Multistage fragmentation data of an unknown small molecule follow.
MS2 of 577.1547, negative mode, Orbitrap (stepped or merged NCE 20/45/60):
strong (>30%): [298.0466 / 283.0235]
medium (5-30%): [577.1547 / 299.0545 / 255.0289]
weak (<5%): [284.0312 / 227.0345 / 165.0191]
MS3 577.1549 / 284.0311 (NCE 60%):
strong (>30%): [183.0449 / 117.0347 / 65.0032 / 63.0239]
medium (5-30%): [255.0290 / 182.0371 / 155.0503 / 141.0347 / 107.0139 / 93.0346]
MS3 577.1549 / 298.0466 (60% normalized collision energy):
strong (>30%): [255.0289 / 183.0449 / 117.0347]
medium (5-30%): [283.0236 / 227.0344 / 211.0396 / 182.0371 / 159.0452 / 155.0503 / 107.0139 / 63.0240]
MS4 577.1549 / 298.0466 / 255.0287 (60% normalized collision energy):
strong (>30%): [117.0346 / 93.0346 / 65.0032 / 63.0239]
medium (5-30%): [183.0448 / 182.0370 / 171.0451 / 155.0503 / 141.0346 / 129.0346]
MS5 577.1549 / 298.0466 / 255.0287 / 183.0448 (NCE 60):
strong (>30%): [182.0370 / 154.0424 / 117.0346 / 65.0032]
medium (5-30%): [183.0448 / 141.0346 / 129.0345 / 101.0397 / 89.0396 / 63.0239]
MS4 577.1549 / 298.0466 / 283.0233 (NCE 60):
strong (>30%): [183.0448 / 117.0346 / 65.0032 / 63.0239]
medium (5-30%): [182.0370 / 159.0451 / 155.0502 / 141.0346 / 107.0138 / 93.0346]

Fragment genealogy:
C27H29O14-, minus C12H21O8 gives C15H8O6-
C27H29O14-, minus C11H19O8 gives C16H10O6-, minus C2H3O gives C14H7O5-
C27H29O14-, minus C11H19O8 gives C16H10O6-, minus CH3 gives C15H7O6-
What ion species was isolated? [M-H]-
Give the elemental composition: C27H30O14
Proposed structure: C1(OC2OC(C)C(O)C(O)C2O)C(Oc2c(-c3ccc(O)cc3)oc3cc(OC)cc(O)c3c2=O)OC(CO)C1O
